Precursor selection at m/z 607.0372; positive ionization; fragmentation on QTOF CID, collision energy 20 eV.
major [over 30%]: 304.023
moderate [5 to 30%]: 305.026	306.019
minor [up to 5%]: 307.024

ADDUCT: [2M+H]+
FORMULA: C10H10FN3O3S2
